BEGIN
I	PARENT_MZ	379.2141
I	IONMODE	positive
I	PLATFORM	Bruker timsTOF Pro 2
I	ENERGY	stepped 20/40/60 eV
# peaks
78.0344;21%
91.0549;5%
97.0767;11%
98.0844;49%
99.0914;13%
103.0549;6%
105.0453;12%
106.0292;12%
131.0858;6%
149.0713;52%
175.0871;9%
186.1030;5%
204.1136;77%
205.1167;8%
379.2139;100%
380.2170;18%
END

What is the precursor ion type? [M+H]+
MONOISOTOPIC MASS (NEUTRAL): 378.2056
Empirical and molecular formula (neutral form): C22H26N4O2
Annotation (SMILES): O=C(CN1CCN(C(=O)c2ccccn2)CC1)NCC1(c2ccccc2)CC1
